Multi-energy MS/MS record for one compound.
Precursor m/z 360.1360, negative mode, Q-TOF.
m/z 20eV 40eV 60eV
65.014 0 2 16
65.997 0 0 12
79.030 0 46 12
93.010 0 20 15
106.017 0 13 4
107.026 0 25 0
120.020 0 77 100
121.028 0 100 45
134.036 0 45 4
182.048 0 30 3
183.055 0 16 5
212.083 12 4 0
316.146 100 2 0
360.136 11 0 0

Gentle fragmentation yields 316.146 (C20H18N3O-) as the main ion, while stronger fragmentation makes 120.020 (C5H2N3O-) the main ion.
adduct: [M-H]-
fragments: 316.146 C20H18N3O-; 212.083 C12H10N3O-; 134.036 C6H4N3O-; 120.020 C5H2N3O-; 107.026 C5H3N2O-; 106.017 C5H2N2O-; 93.010 C4HN2O-; 79.030 C4H3N2-
formula: C21H19N3O3
smiles: O=C(O)c1cnc(C(=O)N(CCc2ccccc2)Cc2ccccc2)cn1
name: 5-[benzyl(2-phenylethyl)carbamoyl]pyrazine-2-carboxylic acid
